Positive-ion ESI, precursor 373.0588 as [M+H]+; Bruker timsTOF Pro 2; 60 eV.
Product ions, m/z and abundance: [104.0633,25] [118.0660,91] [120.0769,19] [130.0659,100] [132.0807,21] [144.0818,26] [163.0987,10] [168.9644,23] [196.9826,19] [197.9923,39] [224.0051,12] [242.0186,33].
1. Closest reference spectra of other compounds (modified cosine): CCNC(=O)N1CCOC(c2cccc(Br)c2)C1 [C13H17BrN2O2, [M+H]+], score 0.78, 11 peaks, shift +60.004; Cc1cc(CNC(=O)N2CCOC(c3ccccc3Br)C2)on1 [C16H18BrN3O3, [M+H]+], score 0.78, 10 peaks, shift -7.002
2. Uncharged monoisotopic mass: 372.0507
3. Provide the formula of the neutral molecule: C15H21BrN2O2S
4. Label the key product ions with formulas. 242.0186 C10H13BrNO+; 197.9923 C8H9BrN+; 130.0659 C9H8N+
5. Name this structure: 2-amino-1-[2-(2-bromophenyl)morpholin-4-yl]-4-(methylsulfanyl)butan-1-one
6. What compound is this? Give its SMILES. c1cccc(Br)c1C1CN(C(=O)C(N)CCSC)CCO1
